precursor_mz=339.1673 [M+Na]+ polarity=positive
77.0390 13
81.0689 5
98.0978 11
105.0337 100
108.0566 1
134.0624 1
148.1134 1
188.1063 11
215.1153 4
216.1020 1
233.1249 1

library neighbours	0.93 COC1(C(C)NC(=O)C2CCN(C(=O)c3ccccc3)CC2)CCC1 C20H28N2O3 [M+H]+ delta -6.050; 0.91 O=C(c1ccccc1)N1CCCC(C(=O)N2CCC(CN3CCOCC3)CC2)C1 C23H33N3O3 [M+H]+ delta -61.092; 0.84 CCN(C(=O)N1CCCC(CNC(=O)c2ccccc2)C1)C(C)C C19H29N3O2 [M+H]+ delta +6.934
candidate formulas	C18H24N2O3 (-1.9 ppm), C11H21FN8O2 (+2.9 ppm), C13H27F3N2OS (-4.9 ppm), C16H21FN6 (-9.8 ppm); 25 CHNOPSFCl formulas within 10 ppm
formula	C18H24N2O3
precursor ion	C18H24N2NaO3+
fragments	188.1063 C12H14NO+; 105.0337 C7H5O+; 98.0978 C6H12N+; 81.0689 C6H9+; 77.0390 C6H5+
smiles	COc1ccc(C(=O)NC2CCC(=O)NC2(C)C)cc1C1CC1
instrument	Bruker timsTOF Pro 2
collision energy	40 eV
ccs	190.4
